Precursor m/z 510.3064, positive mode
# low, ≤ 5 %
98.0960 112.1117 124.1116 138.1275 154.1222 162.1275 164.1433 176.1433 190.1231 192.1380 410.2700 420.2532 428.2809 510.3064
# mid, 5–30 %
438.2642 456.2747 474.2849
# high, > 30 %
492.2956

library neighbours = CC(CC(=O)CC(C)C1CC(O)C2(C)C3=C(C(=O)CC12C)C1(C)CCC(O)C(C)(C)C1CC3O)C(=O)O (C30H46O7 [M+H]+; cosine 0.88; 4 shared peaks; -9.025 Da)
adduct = [M+H]+
formula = C27H43NO8
precursor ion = C27H44NO8+
fragments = 492.2956 C27H42NO7+; 474.2849 C27H40NO6+; 456.2747 C27H38NO5+; 438.2642 C27H36NO4+; 154.1222 C9H16NO+; 112.1117 C7H14N+
neutral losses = H2O (water) to 492.2956; H4O2 (two waters) to 474.2849
class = Lipids and lipid-like molecules > Steroids and steroid derivatives > Steroidal alkaloids
smiles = CC1CCC2N(C1)CC1C(C(O)C(O)C3(O)C1CC14OC5(O)C(O)CCC1(C)C5CC(O)C34)C2(C)O
name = Germine
main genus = Veratrum
instrument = Orbitrap ID-X
collision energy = 60% (normalized)
